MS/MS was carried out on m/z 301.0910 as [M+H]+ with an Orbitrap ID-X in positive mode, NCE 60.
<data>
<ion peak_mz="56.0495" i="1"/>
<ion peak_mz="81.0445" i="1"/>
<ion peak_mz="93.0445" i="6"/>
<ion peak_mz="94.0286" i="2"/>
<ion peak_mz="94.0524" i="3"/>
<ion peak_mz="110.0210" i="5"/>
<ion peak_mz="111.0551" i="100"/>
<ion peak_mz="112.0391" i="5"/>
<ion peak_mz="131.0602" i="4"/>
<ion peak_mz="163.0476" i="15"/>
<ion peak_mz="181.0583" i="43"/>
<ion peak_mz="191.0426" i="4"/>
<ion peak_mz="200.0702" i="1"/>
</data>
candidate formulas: C12H11F3N4O2 (+1.0 ppm), C9H12F4N4O3 (-2.8 ppm), C10H16F3N2O3P (-4.5 ppm); 24 CHNOPSFCl formulas within 5 ppm
formula: C12H11F3N4O2
smiles: O=C(Cc1ccn(CC(F)(F)F)n1)Nc1ncccc1O
